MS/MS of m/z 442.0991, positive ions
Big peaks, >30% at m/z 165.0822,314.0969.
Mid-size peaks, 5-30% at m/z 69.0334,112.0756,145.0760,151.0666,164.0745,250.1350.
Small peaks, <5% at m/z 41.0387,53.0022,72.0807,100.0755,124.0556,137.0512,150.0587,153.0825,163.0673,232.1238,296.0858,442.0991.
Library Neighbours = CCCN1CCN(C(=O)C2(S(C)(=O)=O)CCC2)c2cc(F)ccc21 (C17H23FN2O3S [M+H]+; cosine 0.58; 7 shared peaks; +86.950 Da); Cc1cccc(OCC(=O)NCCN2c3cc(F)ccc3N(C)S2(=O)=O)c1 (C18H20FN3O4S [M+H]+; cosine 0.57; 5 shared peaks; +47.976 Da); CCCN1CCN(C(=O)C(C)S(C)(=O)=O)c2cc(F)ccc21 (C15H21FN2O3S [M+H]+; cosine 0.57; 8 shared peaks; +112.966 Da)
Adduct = [M+H]+
Candidate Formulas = C29H16NO2P (-0.1 ppm), C16H19ClF3N3O6 (+0.9 ppm), C19H21ClFN3O4S (-1.6 ppm), C12H21ClN7O7P (-2.4 ppm), C20H16FN5O4S (+2.5 ppm); 142 CHNOPSFCl formulas within 5 ppm
Formula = C19H21ClFN3O4S
Fragments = 314.0969 C13H17FN3O3S+, 250.1350 C13H17FN3O+, 165.0822 C9H10FN2+, 151.0666 C8H8FN2+, 145.0760 C9H9N2+, 124.0556 C7H7FN+, 112.0756 C6H10NO+, 69.0334 C4H5O+
Smiles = CN1c2ccc(F)cc2N(CCNC(=O)C(C)(C)Oc2ccc(Cl)cc2)S1(=O)=O
Instrument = Orbitrap ID-X
Collision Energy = NCE 15/20/60 merged
